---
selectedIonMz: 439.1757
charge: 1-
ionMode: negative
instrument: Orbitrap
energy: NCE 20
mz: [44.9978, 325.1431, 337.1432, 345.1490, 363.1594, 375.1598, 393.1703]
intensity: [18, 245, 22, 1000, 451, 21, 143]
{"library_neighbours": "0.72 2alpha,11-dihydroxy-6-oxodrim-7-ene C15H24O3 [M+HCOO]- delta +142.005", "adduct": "[M+HCOO]-", "formula": "C21H27FO6", "precursor_ion": "C22H28FO8-", "class": "Lipids and lipid-like molecules > Steroids and steroid derivatives > Hydroxysteroids", "smiles": "C1=C2CCC3C4CC(O)C(O)(C(=O)CO)C4(C)CC(O)C3(F)C2(C)C=CC1=O", "name": "triamcinolone"}
